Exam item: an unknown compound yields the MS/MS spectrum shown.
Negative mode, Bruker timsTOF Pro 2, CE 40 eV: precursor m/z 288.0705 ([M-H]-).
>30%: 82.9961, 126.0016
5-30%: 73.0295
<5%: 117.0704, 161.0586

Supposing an [M-H]- ion, M works out to 288.0705 + 1.0073 = 289.0778 Da.
37 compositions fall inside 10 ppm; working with C15H15NO3S (+1.8 ppm; RDBE 9).
Sub-formulas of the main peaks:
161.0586 C10H9O2-, loss of C5H5NOS
126.0016 C5H4NOS-, loss of C10H10O2
82.9961 C4H3S-, loss of C11H11NO3
73.0295 C3H5O2-, loss of C12H9NOS
Cleaved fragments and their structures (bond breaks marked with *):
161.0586 *C(c1ccccc1)C(C)C(=O)O
126.0016 *NC(=O)c1cccs1
82.9961 *c1cccs1
73.0295 *C(C)C(=O)O
Everything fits CC(C(=O)O)C(NC(=O)c1cccs1)c1ccccc1, a C15H15NO3S molecule.
